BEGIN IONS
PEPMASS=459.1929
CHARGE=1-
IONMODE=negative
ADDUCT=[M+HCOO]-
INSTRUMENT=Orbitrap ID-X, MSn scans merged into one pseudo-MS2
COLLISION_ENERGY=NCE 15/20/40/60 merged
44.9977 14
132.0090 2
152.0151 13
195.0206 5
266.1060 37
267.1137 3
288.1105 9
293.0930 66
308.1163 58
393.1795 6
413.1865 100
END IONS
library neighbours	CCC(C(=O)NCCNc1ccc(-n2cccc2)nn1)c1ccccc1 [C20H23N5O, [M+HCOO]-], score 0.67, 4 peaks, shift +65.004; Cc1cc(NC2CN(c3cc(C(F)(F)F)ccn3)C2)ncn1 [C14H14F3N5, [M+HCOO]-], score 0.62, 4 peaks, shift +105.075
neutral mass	414.1955
formula	C23H27FN2O4
smiles	CC(=O)Nc1c(F)cc(C(=O)NC2CCC(O)CC2)cc1OC(C)c1ccccc1
